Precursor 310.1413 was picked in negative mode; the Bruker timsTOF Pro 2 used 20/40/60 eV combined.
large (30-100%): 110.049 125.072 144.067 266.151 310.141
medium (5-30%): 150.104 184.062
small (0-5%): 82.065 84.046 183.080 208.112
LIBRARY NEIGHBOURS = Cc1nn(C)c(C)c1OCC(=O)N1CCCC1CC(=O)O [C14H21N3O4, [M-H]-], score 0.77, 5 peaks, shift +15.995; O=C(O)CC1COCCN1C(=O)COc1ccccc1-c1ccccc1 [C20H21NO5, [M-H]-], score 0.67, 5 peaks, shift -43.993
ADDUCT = [M-H]-
NEUTRAL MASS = 311.1481
CANDIDATE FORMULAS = C14H21N3O5 (+1.5 ppm), C15H22FN3OS (+5.8 ppm), C14H24ClF2NO2 (+7.1 ppm), C14H30ClNS2 (-7.2 ppm); 27 CHNOPSFCl formulas within 10 ppm
FORMULA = C14H21N3O5
PRECURSOR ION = C14H20N3O5-
RDBE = 6
SMILES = Cc1nn(C)c(C)c1OCC(=O)N1CCOCC1CC(=O)O
